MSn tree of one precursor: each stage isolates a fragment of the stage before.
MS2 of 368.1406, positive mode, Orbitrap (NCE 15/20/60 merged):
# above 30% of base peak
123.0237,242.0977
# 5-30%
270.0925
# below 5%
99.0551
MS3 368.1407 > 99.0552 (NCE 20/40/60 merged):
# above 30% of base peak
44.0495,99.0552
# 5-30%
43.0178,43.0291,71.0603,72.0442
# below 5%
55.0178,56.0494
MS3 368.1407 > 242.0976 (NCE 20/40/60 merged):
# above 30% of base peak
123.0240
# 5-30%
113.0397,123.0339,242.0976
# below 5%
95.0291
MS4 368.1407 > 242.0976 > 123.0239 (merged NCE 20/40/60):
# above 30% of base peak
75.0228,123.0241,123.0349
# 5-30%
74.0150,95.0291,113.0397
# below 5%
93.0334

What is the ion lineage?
C20H19FN3O3+ -(C16H12FNO2)-> C4H7N2O+
C20H19FN3O3+ -(C5H6N2O2)-> C15H13FNO+ -(C8H9N)-> C7H4FO+
{"adduct": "[M+H]+", "formula": "C20H18FN3O3", "smiles": "Cc1cc(NC(=O)C(Cc2ccccc2)NC(=O)c2ccccc2F)no1"}
